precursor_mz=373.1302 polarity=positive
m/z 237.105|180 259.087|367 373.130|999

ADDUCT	[M+Na]+
FORMULA	C16H22N4O3S
FRAGMENTS	259.087 C12H16N2NaOS+; 237.105 C12H17N2OS+
SMILES	O=C(CN1CCCCC1c1nc(COC)no1)NCc1cccs1
INSTRUMENT	Orbitrap ID-X
COLLISION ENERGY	NCE 20%
